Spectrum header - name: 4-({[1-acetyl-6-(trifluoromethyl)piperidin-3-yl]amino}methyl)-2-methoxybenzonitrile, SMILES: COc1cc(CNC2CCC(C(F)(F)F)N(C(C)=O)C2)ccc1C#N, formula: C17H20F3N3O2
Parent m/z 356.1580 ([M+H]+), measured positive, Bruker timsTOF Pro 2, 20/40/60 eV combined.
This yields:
high, >30%: 152.0689 [C6H9F3N+]
mid, 5-30%: 146.0607; 194.0797 [C8H11F3NO+]; 314.1476 [C15H19F3N3O+]; 356.1586 [C17H21F3N3O2+]
low, <5%: 89.0389 [C7H5+]; 116.0502 [C5H7FNO+]; 124.0376 [C4H5F3N+]; 132.0626 [C6H8F2N+]
